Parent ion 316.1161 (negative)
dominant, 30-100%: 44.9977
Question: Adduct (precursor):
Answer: [M+HCOO]-
Question: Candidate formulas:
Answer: C12H13N7O (-1.0 ppm), C11H23ClFNOS (+2.2 ppm), C17H15F2N (+2.4 ppm), C10H22ClNO5 (-2.8 ppm), C10H23FNO2PS (+2.9 ppm); 13 CHNOPSFCl formulas within 5 ppm
Question: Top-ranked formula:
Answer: C12H13N7O
Question: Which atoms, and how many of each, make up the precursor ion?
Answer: C13H14N7O3-
Question: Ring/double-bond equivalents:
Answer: 10
Question: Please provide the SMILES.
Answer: COc1ccccc1-c1cn(Cc2nnnn2C)nn1
Question: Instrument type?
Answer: Orbitrap ID-X
Question: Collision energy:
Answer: NCE 15
